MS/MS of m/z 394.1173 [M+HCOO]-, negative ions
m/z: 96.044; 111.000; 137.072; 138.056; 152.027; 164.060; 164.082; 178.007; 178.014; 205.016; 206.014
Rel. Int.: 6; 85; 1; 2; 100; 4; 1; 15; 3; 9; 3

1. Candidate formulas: C17H20ClN3O3 (-0.6 ppm), C12H21Cl2N7O (+1.8 ppm), C14H21ClFN3O4 (-3.9 ppm), C15H21F2NO4S (+9.1 ppm); 79 CHNOPSFCl formulas within 10 ppm
2. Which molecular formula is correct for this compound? C17H20ClN3O3
3. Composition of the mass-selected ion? C18H21ClN3O5-
4. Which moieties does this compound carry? methoxy, urea, benzene ring, aryl chloride
5. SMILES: COCC(NC(=O)Nc1c(C)noc1C1CC1)c1ccc(Cl)cc1
6. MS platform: Bruker timsTOF Pro 2
7. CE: 40 eV
8. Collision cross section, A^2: 207.0
